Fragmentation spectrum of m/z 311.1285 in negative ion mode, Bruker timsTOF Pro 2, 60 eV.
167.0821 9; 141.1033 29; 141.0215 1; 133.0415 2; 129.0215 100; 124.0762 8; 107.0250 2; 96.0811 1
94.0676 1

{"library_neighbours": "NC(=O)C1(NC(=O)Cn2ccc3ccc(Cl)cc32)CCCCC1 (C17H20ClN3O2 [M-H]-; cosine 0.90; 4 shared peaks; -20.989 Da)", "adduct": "[M-H]-", "formula": "C14H21ClN4O2", "fragments": "167.0821 C8H11N2O2-; 141.1033 C7H13N2O-; 124.0762 C7H10NO-", "rdbe": "6", "groups": "amide, pyrazole, aryl chloride", "smiles": "Cc1nn(CC(=O)NC2(C(N)=O)CCCCC2)c(C)c1Cl"}
